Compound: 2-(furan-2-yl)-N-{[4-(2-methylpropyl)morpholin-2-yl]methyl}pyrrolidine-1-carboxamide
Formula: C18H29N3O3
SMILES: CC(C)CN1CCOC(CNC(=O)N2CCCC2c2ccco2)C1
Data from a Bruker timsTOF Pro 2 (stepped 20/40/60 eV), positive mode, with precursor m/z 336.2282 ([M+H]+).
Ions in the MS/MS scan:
Dominant: 199.145. Intermediate: 103.055	336.229	121.065	138.092	77.039	91.055	93.071	136.076	164.071	143.082. Minor: 156.139	98.061	173.165	154.123.
